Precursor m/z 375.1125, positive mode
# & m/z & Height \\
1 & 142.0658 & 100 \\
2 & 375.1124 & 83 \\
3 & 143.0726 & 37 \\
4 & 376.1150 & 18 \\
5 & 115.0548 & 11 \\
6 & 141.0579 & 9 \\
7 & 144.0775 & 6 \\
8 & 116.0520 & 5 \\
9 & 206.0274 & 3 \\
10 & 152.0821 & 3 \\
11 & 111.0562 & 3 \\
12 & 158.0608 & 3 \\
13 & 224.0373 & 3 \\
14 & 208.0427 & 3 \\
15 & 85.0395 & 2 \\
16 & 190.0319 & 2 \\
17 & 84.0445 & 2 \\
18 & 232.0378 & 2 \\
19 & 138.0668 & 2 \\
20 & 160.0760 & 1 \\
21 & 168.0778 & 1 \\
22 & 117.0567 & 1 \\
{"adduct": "[M+H]+", "neutral_mass": "374.1049", "formula": "C17H18N4O4S", "fragments": "206.0274 C10H8NO2S+, 152.0821 C7H10N3O+, 142.0658 C10H8N+, 111.0562 C5H7N2O+", "groups": "sulfonamide, benzene ring, pyridine, morpholine", "name": "8-methyl-5-{[2-(5-methyl-1,3,4-oxadiazol-2-yl)morpholin-4-yl]sulfonyl}quinoline", "smiles": "Cc1nnc(C2CN(S(=O)(=O)c3ccc(C)c4ncccc34)CCO2)o1", "instrument": "Bruker timsTOF Pro 2", "collision_energy": "stepped 20/40/60 eV", "ccs": "176.3"}
